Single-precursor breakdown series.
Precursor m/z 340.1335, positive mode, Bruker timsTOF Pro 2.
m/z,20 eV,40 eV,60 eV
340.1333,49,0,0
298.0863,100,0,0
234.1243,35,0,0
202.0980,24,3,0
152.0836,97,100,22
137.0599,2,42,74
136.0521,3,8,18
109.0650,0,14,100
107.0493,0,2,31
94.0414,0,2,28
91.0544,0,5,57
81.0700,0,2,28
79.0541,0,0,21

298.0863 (C12H16N3O4S+) dominates at low energy and 109.0650 (C7H9O+) at high energy.
1. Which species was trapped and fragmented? [M+H]+
2. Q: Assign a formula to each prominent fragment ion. 298.0863 C12H16N3O4S+, 137.0599 C8H9O2+, 109.0650 C7H9O+, 107.0493 C7H7O+, 91.0544 C7H7+
3. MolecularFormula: C15H21N3O4S
4. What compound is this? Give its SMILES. COc1cc(C)c(S(=O)(=O)Nc2ccnn2C(C)C)cc1OC
